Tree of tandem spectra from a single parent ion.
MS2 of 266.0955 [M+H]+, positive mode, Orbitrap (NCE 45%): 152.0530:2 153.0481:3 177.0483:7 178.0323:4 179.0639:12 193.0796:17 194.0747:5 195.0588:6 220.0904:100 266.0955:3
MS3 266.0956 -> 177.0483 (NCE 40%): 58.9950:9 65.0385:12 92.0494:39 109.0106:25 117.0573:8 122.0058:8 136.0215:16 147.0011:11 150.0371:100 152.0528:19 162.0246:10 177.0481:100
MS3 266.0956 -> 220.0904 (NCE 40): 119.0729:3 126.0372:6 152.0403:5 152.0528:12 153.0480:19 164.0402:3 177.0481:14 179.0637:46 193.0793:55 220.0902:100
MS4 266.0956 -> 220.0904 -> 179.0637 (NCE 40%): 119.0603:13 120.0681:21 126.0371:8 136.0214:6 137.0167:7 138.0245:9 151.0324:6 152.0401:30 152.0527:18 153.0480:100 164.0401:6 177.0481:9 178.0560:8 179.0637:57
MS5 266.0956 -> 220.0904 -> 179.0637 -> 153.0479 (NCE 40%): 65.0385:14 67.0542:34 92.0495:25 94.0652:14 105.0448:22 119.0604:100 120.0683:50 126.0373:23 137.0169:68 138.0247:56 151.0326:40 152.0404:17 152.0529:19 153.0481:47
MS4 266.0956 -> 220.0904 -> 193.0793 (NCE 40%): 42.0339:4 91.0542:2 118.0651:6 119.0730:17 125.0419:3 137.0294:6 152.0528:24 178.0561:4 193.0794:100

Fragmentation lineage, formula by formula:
C12H16N3O2S+ -(C3H7NO2)-> C9H9N2S+
C12H16N3O2S+ -(CH2O2)-> C11H14N3S+ -(C2H3N)-> C9H11N2S+ -(C2H2)-> C7H9N2S+
C12H16N3O2S+ -(CH2O2)-> C11H14N3S+ -(CHN)-> C10H13N2S+
Formula: C12H15N3O2S
Smiles: Cc1nc(NC(C)C(=O)O)c2c(C)c(C)sc2n1
